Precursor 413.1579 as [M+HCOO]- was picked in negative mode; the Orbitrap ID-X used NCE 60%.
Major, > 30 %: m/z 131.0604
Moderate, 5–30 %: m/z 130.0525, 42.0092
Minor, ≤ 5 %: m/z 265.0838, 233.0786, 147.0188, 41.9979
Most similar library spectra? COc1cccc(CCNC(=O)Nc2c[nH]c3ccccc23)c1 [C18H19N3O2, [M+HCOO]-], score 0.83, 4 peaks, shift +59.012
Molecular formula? C18H20N6O3
Elemental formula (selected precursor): C19H21N6O5-
Product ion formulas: 265.0838 C13H9N6O-, 233.0786 C9H9N6O2-, 41.9979 CNO-
Elucidated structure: COCCOc1cc(C(=O)NCc2nnnn2-c2ccc(C)cc2)ccn1
